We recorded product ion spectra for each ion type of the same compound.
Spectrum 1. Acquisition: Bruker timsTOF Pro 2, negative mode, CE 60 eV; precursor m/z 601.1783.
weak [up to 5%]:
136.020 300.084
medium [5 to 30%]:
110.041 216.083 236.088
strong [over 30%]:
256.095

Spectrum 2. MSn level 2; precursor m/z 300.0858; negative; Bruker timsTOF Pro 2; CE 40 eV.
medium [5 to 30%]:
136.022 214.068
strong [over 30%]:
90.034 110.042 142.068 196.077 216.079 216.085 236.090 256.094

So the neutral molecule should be 301.0928 from 601.1783 as [2M-H]-; 301.0931 from 300.0858 as [M-H]-.
Q: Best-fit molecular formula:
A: C14H14F3NO3
Q: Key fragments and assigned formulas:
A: from the [2M-H]- precursor, 256.095 C13H13F3NO-; 216.083 C13H11FNO-; 110.041 C6H5FN-
Q: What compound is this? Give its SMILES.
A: C1(C(=O)Nc2ccc(F)c(C(=O)O)c2)CCC(F)(F)CC1
Q: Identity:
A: 5-(4,4-difluorocyclohexaneamido)-2-fluorobenzoic acid
